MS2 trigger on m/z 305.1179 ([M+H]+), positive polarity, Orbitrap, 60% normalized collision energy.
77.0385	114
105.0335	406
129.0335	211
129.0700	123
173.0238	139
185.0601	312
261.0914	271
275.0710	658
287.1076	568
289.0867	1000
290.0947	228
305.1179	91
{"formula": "C20H16O3", "precursor_ion": "C20H17O3+", "fragments": "290.0947 C19H14O3+; 289.0867 C19H13O3+; 287.1076 C20H15O2+; 275.0710 C18H11O3+; 261.0914 C18H13O2+; 185.0601 C12H9O2+; 77.0385 C6H5+", "class": "Phenylpropanoids and polyketides > Flavonoids > Pyranoflavonoids", "np_class": "Shikimates and Phenylpropanoids / Flavonoids / Flavones", "smiles": "c1cccc(-c2cc(=O)c3ccc4c(c3o2)C=CC(C)(C)O4)c1", "name": "8,8-Dimethyl-2-phenyl-4H,8H-benzo(1,2-b:3,4-b')dipyran-4-one"}
